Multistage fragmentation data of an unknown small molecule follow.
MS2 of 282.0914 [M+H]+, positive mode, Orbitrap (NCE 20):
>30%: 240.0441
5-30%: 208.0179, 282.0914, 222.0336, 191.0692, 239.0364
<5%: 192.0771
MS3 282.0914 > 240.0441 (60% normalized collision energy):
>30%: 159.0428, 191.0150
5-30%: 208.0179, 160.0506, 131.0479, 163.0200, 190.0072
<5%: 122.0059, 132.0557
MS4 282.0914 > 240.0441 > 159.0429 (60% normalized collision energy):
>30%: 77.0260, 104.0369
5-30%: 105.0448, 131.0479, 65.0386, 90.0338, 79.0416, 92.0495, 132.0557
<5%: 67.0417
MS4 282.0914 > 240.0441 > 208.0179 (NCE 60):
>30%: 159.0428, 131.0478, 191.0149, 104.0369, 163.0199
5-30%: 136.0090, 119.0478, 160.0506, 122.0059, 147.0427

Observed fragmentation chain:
C12H16N3O3S+ -(C3H6)-> C9H10N3O3S+ -(CH5O2S)-> C8H5N3O+
C12H16N3O3S+ -(C3H6)-> C9H10N3O3S+ -(CH4O)-> C8H6N3O2S+
1. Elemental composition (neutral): C12H15N3O3S
2. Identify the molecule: Ricobendazole
3. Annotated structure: CCC[S+]([O-])c1ccc2nc(NC(=O)OC)[nH]c2c1
4. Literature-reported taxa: Penicillium solitum
